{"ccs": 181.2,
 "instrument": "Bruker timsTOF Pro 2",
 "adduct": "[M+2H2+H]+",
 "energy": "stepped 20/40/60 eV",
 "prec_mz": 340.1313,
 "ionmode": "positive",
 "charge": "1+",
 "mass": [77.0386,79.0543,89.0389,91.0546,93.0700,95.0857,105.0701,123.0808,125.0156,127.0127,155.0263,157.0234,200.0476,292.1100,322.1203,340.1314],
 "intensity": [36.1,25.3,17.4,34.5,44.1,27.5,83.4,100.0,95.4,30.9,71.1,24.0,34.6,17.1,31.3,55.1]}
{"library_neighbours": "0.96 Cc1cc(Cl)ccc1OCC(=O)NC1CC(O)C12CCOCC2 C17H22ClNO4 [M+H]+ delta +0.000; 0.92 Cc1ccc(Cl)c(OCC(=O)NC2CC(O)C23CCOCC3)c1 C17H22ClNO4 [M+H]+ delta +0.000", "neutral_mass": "335.0924", "candidate_formulas": "C17H18ClNO4 (+0.9 ppm), C12H21ClF3NO2S (-1.9 ppm), C16H15F2N3OS (+7.0 ppm), C15H17ClF3NO2 (+8.2 ppm), C12H24ClF2NOS2 (-8.6 ppm); 78 CHNOPSFCl formulas within 10 ppm", "formula": "C17H18ClNO4", "precursor_ion": "C17H23ClNO4+", "rdbe": "9", "groups": "carboxylic acid; amide; methoxy; benzene ring; aryl chloride", "smiles": "COc1ccc(C(NC(=O)C2CC3C=CC2C3)C(=O)O)cc1Cl", "name": "2-({bicyclo[2.2.1]hept-5-en-2-yl}formamido)-2-(3-chloro-4-methoxyphenyl)acetic acid"}
